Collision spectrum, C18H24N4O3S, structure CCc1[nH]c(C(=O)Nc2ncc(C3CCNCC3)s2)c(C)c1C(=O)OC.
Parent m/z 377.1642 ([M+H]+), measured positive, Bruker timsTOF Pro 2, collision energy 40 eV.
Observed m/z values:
# tall, >30%
194.0816 [C10H12NO3+], 184.0908 [C8H14N3S+], 108.0812 [C7H10N+]
# medium, 5-30%
162.0554 [C9H8NO2+], 82.0656 [C5H8N+], 142.0691, 134.0605 [C8H8NO+]
# short, <5%
167.0642 [C8H11N2S+]
CCS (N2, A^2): 207.5
